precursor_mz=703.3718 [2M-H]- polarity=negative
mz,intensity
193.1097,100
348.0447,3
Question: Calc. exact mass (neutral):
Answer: 352.1899
Question: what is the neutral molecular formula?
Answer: C20H24N4O2
Question: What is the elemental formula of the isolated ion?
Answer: C40H47N8O4-
Question: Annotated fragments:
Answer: 193.1097 C9H13N4O-
Question: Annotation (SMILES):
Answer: c1(C)ccc(C=CCC(=O)N2CCCCC2c2[nH]ncc2C(N)=O)cc1
Question: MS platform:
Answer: Bruker timsTOF Pro 2
Question: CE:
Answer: 60 eV
Question: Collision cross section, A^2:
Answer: 258.7
